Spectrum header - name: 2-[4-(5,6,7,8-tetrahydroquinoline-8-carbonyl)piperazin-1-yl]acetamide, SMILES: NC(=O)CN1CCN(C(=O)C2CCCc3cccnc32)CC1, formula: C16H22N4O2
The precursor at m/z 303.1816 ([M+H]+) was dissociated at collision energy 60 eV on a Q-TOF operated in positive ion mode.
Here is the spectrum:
(89.039 3)(C7H5+)  (90.046 3)(C7H6+)  (99.092 8)(C5H11N2+)  (115.054 5)(C9H7+)  (117.057 100)(C8H7N+)
(130.066 18)(C9H8N+)  (132.081 64)(C9H10N+)  (160.076 3)(C10H10NO+)
Collision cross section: 163.8
